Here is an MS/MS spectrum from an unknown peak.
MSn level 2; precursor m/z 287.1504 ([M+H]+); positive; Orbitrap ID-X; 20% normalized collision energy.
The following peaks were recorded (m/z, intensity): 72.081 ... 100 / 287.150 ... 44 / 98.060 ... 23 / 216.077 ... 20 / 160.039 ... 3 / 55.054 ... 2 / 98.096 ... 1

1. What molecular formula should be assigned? C15H18N4O2
2. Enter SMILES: Cc1noc(-c2ccc(C)c(NC(=O)N3CCCC3)c2)n1
